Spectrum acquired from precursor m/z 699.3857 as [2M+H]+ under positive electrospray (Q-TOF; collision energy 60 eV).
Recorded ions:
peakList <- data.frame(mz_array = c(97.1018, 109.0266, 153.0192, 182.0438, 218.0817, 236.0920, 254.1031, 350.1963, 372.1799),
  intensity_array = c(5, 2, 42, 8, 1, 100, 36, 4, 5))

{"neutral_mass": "349.1889", "formula": "C19H27NO5", "rdbe": "7", "smiles": "Cc1cc(C(=O)N2CCC(OC3CCC(C)CC3)CC2)oc1C(=O)O"}
